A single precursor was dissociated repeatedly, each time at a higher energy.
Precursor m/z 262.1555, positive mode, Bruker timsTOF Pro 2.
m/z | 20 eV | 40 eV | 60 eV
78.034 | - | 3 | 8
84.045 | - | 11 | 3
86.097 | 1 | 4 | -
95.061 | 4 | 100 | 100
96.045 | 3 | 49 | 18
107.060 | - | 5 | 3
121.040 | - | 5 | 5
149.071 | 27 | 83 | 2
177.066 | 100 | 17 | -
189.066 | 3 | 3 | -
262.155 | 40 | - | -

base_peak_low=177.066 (C9H9N2O2+); base_peak_high=95.061 (C5H7N2+)
Precursor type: [M+H]+. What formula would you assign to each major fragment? 177.066 C9H9N2O2+, 149.071 C8H9N2O+, 96.045 C5H6NO+, 95.061 C5H7N2+, 84.045 C4H6NO+. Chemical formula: C14H19N3O2. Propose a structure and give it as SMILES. CC(C)CN1CC(C(=O)Nc2ccncc2)CC1=O.
